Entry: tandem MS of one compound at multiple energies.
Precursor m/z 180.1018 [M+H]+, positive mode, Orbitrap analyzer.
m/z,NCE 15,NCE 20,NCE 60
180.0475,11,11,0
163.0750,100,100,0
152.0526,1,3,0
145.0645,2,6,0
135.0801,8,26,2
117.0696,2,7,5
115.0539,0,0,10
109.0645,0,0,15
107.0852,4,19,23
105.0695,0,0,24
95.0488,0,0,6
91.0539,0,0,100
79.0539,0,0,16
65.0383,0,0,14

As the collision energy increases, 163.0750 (C10H11O2+) gives way to 91.0539 (C7H7+) as the dominant ion.
Annotated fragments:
163.0750 C10H11O2+; 135.0801 C9H11O+; 107.0852 C8H11+; 105.0695 C8H9+; 91.0539 C7H7+
Formula:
C10H13NO2
Proposed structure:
c1c(C)cc(C)cc1C(N)C(=O)O
